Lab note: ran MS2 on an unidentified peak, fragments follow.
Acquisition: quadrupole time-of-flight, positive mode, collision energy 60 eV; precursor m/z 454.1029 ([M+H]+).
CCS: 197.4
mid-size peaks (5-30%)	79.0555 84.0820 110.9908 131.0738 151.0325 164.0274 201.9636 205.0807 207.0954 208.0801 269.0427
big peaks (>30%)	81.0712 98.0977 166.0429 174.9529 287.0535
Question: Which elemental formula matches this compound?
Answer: C20H24ClN3O3S2
Question: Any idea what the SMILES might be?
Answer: O=C(NCC1CCCCN1)c1sccc1S(=O)(=O)N1CCc2cc(Cl)ccc2C1
